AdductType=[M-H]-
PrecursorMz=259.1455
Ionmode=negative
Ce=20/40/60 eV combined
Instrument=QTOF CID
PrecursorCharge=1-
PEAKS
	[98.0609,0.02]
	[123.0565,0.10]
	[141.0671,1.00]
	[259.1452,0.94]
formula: C15H20N2O2
smiles: CC(CNC(=O)C1CCCC(=O)N1)c1ccccc1
